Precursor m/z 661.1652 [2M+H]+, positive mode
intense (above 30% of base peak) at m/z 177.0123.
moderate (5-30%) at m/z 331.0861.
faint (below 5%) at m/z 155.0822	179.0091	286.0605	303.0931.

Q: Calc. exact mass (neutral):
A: 330.0787
Q: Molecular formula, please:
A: C15H14N4O3S
Q: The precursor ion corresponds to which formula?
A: C30H29N8O6S2+
Q: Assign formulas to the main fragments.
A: 331.0861 C15H15N4O3S+; 177.0123 C8H5N2OS+
Q: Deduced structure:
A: C1(N(C(=O)c2cc(-c3cccs3)n[nH]2)C2CC2)CC(=O)NC1=O
Q: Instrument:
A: Bruker timsTOF Pro 2
Q: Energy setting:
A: 40 eV
Q: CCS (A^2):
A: 253.1
